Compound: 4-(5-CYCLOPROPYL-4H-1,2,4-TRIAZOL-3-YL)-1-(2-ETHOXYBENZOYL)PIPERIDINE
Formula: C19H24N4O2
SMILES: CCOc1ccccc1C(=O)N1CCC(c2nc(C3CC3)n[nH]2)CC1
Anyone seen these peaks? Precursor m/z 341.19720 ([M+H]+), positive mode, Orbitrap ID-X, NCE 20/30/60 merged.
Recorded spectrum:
strong (>30%): 121.02805 [C7H5O2+] 121.06431 [C8H9O+] 149.05913 [C9H9O2+] 341.19684 [C19H25N4O2+]
medium (5-30%): 93.06950 [C7H9+] 103.05386 [C8H7+] 131.04873 [C9H7O+]
weak (<5%): 91.05386 [C7H7+]
